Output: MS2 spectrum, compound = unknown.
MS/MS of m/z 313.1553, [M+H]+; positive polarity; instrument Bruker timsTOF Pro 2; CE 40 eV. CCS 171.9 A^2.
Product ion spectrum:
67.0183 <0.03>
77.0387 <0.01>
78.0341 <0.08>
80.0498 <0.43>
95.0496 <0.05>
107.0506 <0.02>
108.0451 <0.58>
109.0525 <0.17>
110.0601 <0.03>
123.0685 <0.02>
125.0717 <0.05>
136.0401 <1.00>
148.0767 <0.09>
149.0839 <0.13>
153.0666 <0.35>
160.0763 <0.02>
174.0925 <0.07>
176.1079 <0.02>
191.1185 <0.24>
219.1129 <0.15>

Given [M+H]+, one obtains M = 313.1553 - 1.0073 = 312.1480 Da.
For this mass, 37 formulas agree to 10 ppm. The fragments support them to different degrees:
C15H21FN2O4 -1.6 ppm, 100%
C18H20N2O3 +2.0 ppm, 99%
C13H21ClN6O +4.8 ppm, 100%
C12H21N6O2P +5.3 ppm, 100%
Parsimony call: C18H20N2O3 (+2.0 ppm, RDBE 10) beats C15H21FN2O4, which covers the fragments equally but needs more heteroatom kinds.
So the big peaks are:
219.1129 C12H15N2O2+, loss of C6H6O
191.1185 C11H15N2O+, loss of C7H6O2
153.0666 C7H9N2O2+, loss of C11H12O
149.0839 C9H11NO+, loss of C9H10NO2
148.0767 C9H10NO+, loss of C9H11NO2
136.0401 C7H6NO2+, loss of C11H15NO
109.0525 C6H7NO+, loss of C12H14NO2
108.0451 C6H6NO+, loss of C12H15NO2
80.0498 C5H6N+, loss of C13H15NO3
Q: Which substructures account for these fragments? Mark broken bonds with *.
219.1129 *C1CCCC1NC(=O)c1ccn(C)c(=O)c1
153.0666 *NC(=O)c1ccn(C)c(=O)c1
136.0401 *C(=O)c1ccn(C)c(=O)c1
109.0525 *c1ccn(C)c(=O)c1
We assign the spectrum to 1-methyl-2-oxo-N-(2-phenoxycyclopentyl)-1,2-dihydropyridine-4-carboxamide, formula C18H20N2O3, SMILES Cn1ccc(C(=O)NC2CCCC2Oc2ccccc2)cc1=O.
